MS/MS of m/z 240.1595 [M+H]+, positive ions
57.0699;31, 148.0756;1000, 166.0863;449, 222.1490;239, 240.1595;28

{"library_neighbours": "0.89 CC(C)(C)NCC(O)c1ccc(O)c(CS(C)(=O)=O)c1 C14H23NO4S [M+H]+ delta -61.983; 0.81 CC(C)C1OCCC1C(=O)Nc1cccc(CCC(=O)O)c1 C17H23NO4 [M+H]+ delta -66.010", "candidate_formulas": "C13H21NO3 (+0.3 ppm), C10H22FNO4 (-4.4 ppm), C7H22N5O2P (+4.6 ppm); 6 CHNOPSFCl formulas within 5 ppm", "formula": "C13H21NO3", "fragments": "222.1490 C13H20NO2+, 166.0863 C9H12NO2+, 148.0756 C9H10NO+", "groups": "phenol, alcohol, secondary amine, benzene ring", "smiles": "CC(C)(C)NCC(O)c1ccc(O)c(CO)c1", "name": "Salbutamol", "instrument": "Orbitrap ID-X", "collision_energy": "NCE 20%"}
